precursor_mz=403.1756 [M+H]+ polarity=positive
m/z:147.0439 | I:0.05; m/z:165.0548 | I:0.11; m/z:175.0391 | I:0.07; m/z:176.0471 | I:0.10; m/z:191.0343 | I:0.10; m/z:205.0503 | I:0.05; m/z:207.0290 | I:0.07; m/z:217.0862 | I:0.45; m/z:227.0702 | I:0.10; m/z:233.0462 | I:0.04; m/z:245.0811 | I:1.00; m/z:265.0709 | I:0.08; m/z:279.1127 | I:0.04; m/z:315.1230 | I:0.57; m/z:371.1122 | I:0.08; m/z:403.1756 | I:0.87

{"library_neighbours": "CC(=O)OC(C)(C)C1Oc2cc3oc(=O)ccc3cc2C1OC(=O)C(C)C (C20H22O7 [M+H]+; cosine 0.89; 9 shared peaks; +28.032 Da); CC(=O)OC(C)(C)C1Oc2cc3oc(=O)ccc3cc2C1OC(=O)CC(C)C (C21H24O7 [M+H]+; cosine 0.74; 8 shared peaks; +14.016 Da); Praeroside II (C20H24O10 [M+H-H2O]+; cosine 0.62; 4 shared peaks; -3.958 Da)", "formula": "C22H26O7", "fragments": "315.1230 C18H19O5+, 245.0811 C14H13O4+, 227.0702 C14H11O3+, 217.0862 C13H13O3+, 191.0343 C10H7O4+, 176.0471 C10H8O3+, 175.0391 C10H7O3+, 147.0439 C9H7O2+", "class": "Coumarins and derivatives / Furanocoumarins", "smiles": "CC(C)C(=O)OC1c2cc3ccc(=O)oc3cc2OC1C(C)(C)OC(=O)C(C)C", "instrument": "Orbitrap ID-X", "collision_energy": "merged NCE 20/30/60"}
